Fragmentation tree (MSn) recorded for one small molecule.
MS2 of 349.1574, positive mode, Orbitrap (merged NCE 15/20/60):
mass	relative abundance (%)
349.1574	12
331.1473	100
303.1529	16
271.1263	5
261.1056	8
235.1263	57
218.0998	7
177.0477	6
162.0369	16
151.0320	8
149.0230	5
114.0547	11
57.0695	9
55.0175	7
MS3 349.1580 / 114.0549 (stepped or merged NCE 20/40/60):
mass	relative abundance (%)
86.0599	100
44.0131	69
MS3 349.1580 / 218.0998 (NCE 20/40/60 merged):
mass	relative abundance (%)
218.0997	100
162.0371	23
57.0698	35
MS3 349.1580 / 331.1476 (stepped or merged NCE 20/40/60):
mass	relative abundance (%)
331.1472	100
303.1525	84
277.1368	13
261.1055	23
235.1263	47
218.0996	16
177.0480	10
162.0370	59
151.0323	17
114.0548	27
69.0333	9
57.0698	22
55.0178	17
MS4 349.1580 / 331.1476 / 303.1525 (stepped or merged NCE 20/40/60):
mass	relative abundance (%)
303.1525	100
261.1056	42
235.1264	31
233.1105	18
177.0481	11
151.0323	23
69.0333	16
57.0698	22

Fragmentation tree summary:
C18H25N2O3S+, minus C13H17NOS gives C5H8NO2+
C18H25N2O3S+, minus C5H9NO3 gives C13H16NS+
C18H25N2O3S+, minus H2O gives C18H23N2O2S+, minus CO gives C17H23N2OS+
Adduct	[M+H]+
Formula	C18H24N2O3S
Smiles	CC(C)(C)C1CCc2c(sc(NC(=O)CCCC(=O)O)c2C#N)C1
